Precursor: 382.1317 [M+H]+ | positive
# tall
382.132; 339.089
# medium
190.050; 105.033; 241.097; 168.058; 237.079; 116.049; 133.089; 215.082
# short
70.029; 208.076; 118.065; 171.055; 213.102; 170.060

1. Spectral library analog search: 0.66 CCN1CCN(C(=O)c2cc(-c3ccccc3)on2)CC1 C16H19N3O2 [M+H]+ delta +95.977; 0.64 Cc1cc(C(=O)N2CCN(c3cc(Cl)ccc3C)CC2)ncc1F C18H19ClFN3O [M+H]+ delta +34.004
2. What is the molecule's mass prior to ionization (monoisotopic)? 381.1244
3. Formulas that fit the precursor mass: C21H20ClN3O2 (0.0 ppm), C19H25ClNO3P (-4.3 ppm), C12H24F4N3O2PS (-4.9 ppm); 56 CHNOPSFCl formulas within 5 ppm
4. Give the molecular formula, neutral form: C21H20ClN3O2
5. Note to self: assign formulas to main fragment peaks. 339.089 C19H16ClN2O2+, 241.097 C14H13N2O2+, 237.079 C12H14ClN2O+, 168.058 C9H11ClN+, 116.049 C8H6N+
6. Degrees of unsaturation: 13
7. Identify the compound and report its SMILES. Cc1ccc(Cl)cc1N1CCN(C(=O)c2cc(-c3ccccc3)on2)CC1
8. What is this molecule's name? 1-(5-chloro-2-methylphenyl)-4-[(5-phenyl-3-isoxazolyl)carbonyl]piperazine
9. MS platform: Orbitrap ID-X
10. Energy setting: merged NCE 20/45/60
